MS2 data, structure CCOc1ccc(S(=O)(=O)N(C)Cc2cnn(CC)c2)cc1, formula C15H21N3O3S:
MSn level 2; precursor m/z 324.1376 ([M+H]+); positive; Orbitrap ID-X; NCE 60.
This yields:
major (above 30% of base peak): 81.044 [C4H5N2+] 109.028 109.076 [C6H9N2+] 138.102 [C7H12N3+] 139.075 149.071. moderate (5-30%): 91.054 [C7H7+] 185.027 [C8H9O3S+].
